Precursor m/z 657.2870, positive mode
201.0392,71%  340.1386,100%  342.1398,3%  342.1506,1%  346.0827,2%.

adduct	[2M+Na]+
formula	C15H19N5O3
fragments	340.1386 C15H19N5NaO3+
rdbe	9
instrument	Bruker timsTOF Pro 2
collision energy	40 eV
ccs	249.3
